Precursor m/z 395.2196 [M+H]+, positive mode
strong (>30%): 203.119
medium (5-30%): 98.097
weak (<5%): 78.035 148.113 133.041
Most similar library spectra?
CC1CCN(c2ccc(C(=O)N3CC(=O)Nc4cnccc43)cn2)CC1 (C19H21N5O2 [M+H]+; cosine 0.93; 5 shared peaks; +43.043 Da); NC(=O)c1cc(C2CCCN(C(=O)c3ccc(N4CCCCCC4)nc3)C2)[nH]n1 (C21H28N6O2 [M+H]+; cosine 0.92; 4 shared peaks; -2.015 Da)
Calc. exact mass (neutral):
394.2117
Formulas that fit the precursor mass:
C21H26N6O2 (+1.5 ppm), C19H31N4O3P (-2.7 ppm), C26H26N4 (-8.7 ppm); 66 CHNOPSFCl formulas within 10 ppm
What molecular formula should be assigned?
C21H26N6O2
For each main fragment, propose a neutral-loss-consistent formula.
203.119 C12H15N2O+, 98.097 C6H12N+, 78.035 C5H4N+
Substructure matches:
amide; lactam; pyridine; piperidine; piperazine
Structural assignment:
CC1CCN(c2ccc(C(=O)Nc3cccnc3N3CCNC(=O)C3)cn2)CC1
What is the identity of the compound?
6-(4-methylpiperidin-1-yl)-N-[2-(3-oxopiperazin-1-yl)pyridin-3-yl]pyridine-3-carboxamide
Instrument:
Bruker timsTOF Pro 2
Energy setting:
60 eV
Collision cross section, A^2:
206.1
